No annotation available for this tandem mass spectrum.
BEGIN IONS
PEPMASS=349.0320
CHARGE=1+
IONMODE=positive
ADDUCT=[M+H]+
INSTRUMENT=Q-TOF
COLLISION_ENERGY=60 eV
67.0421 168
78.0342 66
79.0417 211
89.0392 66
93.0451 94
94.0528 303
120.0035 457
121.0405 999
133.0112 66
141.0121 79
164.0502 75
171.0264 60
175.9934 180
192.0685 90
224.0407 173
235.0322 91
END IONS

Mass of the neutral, [M+H]+ basis: 349.0320 - 1.0073 = 348.0247 Da
Taking C15H12N2O4S2 from the 143 candidates at 10 ppm (+2.5 ppm error, RDBE 11).
The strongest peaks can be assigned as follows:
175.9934 C9H4O2S+, loss of C6H9N2O2S
141.0121 C5H5N2OS+, loss of C10H8O3S
94.0528 C5H6N2+, loss of C10H7O4S2
93.0451 C5H5N2+, loss of C10H8O4S2
79.0417 C5H5N+, loss of C10H8NO4S2
Substructures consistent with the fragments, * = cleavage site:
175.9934 *OC(=O)c1sc2ccccc2c1*
94.0528 *Nc1cccnc1
93.0451 *Nc1cccnc1
79.0417 *c1cccnc1
It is methyl 3-[(pyridin-3-yl)sulfamoyl]-1-benzothiophene-2-carboxylate, C15H12N2O4S2; SMILES string COC(=O)c1sc2ccccc2c1S(=O)(=O)Nc1cccnc1.
